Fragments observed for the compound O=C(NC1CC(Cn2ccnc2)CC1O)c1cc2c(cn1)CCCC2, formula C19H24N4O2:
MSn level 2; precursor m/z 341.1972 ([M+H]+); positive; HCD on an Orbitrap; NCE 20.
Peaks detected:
peak 177.1025 6 (C10H13N2O+)
peak 255.1495 13 (C16H19N2O+)
peak 273.1603 40 (C16H21N2O2+)
peak 341.1976 100 (C19H25N4O2+)
